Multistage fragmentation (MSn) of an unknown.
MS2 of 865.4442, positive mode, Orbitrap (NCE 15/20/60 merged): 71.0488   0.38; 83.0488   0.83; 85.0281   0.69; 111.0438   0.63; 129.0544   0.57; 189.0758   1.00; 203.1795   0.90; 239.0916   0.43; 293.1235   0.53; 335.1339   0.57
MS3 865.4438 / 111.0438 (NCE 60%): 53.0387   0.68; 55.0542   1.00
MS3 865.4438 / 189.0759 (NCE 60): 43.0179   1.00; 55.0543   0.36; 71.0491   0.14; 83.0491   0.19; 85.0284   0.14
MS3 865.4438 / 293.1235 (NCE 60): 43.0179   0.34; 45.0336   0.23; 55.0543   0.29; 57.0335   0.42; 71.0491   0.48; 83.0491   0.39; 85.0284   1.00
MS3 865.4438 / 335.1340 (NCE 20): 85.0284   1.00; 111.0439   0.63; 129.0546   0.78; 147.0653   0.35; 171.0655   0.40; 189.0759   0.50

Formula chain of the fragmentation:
C41H69O19+, minus C35H62O17 gives C6H7O2+
C41H69O19+, minus C33H56O14 gives C8H13O5+
C41H69O19+, minus C29H48O11 gives C12H21O8+
C41H69O19+, minus C27H46O10 gives C14H23O9+
Adduct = [M+H]+
Formula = C41H68O19
Smiles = C=CC(C)(O)CCC=C(C)CCC=C(C)COC1OC(C)C(OC2OC(C)C(OC3OC(C)C(OC4OC(C)C(OC(C)=O)C(O)C4O)C(O)C3O)C(O)C2O)C(O)C1O
